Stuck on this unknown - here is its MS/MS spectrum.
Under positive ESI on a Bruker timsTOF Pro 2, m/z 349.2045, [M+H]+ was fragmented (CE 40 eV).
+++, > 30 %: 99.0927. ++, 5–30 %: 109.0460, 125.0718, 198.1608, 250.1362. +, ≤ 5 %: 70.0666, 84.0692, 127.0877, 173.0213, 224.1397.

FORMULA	C18H25FN4O2
SMILES	O=C(CN1CCN(C(=O)NCc2ccc(F)cc2)CC1)N1CCCC1
